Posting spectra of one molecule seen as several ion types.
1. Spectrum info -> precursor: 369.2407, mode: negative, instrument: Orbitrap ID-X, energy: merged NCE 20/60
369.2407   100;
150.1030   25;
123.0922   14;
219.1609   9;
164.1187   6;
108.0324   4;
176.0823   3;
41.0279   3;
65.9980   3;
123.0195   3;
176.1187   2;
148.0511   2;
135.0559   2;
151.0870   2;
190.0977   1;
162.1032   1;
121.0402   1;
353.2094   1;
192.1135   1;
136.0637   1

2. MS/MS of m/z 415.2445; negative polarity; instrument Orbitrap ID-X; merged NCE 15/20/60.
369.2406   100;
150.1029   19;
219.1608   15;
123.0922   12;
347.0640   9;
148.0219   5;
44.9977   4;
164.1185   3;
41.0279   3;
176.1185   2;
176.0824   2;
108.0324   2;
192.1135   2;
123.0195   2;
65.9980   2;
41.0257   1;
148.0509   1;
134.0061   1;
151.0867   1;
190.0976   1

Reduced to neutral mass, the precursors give 370.2480 from 369.2407 as [M-H]-; 370.2463 from 415.2445 as [M+HCOO]-.
formula: C20H30N6O
fragments: from the [M+HCOO]- precursor, 369.2406 C20H29N6O-, 219.1608 C12H19N4-, 164.1185 C9H14N3-, 150.1029 C8H12N3-, 123.0922 C7H11N2-
smiles: Cc1cc(N2CCN(C(=O)c3cn[nH]c3C(C)(C)C)CC2)nc(C(C)C)n1
name: 4-[4-(3-tert-butyl-1H-pyrazole-4-carbonyl)piperazin-1-yl]-6-methyl-2-(propan-2-yl)pyrimidine
